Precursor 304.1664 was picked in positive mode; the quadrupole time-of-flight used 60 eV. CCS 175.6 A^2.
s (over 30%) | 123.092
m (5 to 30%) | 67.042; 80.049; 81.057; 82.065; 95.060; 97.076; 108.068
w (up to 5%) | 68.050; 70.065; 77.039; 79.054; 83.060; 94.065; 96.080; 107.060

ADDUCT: [M+H]+
FRAGMENTS: 123.092 C7H11N2+; 108.068 C6H8N2+; 82.065 C5H8N+; 80.049 C5H6N+; 67.042 C4H5N+
FORMULA: C16H21N3O3
RDBE: 8
GROUPS: ester, pyrazole
SMILES: Cc1n[nH]c(C)c1CCOC(=O)c1noc2c1CCCCC2
NAME: 2-(3,5-dimethyl-1H-pyrazol-4-yl)ethyl 4H,5H,6H,7H,8H-cyclohepta[d][1,2]oxazole-3-carboxylate
